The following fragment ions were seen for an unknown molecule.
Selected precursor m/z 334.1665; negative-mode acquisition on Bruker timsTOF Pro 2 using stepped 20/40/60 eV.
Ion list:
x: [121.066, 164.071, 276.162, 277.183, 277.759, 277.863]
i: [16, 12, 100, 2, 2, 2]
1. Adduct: [M-H]-
2. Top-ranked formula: C18H25NO5
3. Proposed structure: CCC1(NC(=O)c2cc(C)c(OCC(=O)O)c(C)c2)CCOCC1
